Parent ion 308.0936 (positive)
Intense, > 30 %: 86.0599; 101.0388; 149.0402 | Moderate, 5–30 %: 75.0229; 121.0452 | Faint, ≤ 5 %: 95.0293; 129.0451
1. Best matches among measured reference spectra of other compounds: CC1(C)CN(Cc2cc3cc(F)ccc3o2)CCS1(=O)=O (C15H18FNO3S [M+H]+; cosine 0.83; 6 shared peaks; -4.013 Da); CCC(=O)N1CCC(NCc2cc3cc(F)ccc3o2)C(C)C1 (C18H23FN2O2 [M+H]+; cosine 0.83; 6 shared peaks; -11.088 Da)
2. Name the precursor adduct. [M+H]+
3. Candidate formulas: C10H17F4NO3S (-0.7 ppm), C15H14FNO5 (+2.4 ppm), C8H12ClF2N9 (-2.9 ppm), C8H17ClF3N5S (+5.8 ppm); 48 CHNOPSFCl formulas within 10 ppm
4. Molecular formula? C15H14FNO5
5. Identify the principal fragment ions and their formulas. 149.0402 C9H6FO+; 121.0452 C8H6F+; 101.0388 C8H5+; 86.0599 C4H8NO+
6. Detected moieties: carboxylic acid; amide; benzene ring; morpholine; furan; aryl fluoride
7. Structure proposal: O=C(O)C1COCCN1C(=O)Cc1coc2cc(F)ccc12
8. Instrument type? Bruker timsTOF Pro 2
9. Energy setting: 60 eV
10. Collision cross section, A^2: 167.2
